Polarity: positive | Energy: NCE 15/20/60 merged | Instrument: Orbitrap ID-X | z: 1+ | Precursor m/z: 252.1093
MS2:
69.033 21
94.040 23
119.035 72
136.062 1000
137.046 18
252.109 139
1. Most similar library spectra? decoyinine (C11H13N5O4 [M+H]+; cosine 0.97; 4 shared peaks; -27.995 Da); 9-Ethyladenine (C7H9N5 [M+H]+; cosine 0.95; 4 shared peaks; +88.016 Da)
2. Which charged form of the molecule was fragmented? [M+H]+
3. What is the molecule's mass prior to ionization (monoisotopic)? 251.1018
4. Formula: C10H13N5O3
5. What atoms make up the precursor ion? C10H14N5O3+
6. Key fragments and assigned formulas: 136.062 C5H6N5+; 119.035 C5H3N4+
7. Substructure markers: 136.062 = protonated adenine
8. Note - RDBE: 7
9. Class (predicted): Nucleosides, nucleotides, and analogues > Purine nucleosides > Purine 3-deoxyribonucleosides
10. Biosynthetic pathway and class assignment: Carbohydrates; Nucleosides; Purine nucleos(t)ides
11. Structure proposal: Nc1ncnc2c1ncn2C1OC(CO)CC1O
12. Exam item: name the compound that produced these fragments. Cordycepin
